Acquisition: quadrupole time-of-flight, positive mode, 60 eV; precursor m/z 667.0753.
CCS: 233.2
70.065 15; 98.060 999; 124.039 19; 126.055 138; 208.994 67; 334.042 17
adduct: [2M+H]+
formula: C15H12ClN3O2S
fragments: 98.060 C5H8NO+
smiles: CN1CC(c2nc(-c3sc4ccccc4c3Cl)no2)CC1=O
name: 4-[3-(3-chloro-1-benzothiophen-2-yl)-1,2,4-oxadiazol-5-yl]-1-methylpyrrolidin-2-one
